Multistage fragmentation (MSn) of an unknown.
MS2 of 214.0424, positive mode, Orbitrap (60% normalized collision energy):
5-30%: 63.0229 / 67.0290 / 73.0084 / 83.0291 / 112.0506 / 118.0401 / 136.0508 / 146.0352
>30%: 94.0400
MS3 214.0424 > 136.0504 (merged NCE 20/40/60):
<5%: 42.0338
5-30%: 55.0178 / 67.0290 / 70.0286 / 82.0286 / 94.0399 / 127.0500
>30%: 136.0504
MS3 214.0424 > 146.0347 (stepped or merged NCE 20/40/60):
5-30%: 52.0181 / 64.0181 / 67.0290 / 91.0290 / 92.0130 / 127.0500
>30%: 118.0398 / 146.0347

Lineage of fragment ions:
C8H6F2N3O2+ -(C2F2O)-> C6H6N3O+
C8H6F2N3O2+ -(CH2F2O)-> C7H4N3O+
ADDUCT	[M+H]+
FORMULA	C8H5F2N3O2
SMILES	n12nccc1ncc(C(=O)O)c2C(F)F
